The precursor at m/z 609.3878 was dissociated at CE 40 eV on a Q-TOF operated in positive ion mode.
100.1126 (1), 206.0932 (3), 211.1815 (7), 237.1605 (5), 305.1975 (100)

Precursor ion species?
[2M+H]+
Monoisotopic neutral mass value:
304.1899
Formula:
C16H24N4O2
Product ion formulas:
305.1975 C16H25N4O2+; 237.1605 C13H21N2O2+; 211.1815 C12H23N2O+
Give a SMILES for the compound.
CC1CCN(C(=O)C2CCN(C(=O)c3cn[nH]c3)CC2)CC1
